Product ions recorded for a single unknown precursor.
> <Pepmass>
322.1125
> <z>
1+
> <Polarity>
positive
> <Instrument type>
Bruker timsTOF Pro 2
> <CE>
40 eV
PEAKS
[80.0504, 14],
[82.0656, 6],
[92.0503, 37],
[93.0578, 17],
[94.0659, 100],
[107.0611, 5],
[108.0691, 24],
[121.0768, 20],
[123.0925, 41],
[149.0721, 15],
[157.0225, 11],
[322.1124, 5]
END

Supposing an [M+H]+ ion, M works out to 322.1125 - 1.0073 = 321.1052 Da.
formula_candidates=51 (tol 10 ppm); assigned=C16H17ClFN3O; error=+2.5 ppm; rdbe=9
Identify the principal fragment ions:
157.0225 C8H7ClF+, loss of C8H11N3O
93.0578 C6H7N+, loss of C10H11ClFN2O
Substructures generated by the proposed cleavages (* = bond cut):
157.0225 *CCc1c(F)cccc1Cl
93.0578 *Cc1cccnc1
Compound: 1-[2-(2-chloro-6-fluorophenyl)ethyl]-3-methyl-3-[(pyridin-3-yl)methyl]urea. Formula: C16H17ClFN3O. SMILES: CN(Cc1cccnc1)C(=O)NCCc1c(F)cccc1Cl.
